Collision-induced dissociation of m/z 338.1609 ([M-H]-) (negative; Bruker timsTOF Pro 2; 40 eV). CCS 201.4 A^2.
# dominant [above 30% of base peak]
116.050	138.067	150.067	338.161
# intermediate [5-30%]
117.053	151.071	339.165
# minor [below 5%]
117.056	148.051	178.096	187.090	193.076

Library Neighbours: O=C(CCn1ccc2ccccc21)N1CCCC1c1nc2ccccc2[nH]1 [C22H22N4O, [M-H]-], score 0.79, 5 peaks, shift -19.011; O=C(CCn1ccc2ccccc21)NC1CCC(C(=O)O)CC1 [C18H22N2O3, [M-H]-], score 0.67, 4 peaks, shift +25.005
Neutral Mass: 339.1695
Formula: C18H21N5O2
Fragments: 193.076 C13H9N2-; 150.067 C7H8N3O-; 138.067 C6H8N3O-; 116.050 C8H6N-
Rdbe: 11
Groups: amide, benzene ring, indole, piperidine
Smiles: CCn1c(C(=O)N2CCC(c3nc(=O)[nH][nH]3)CC2)cc2ccccc21
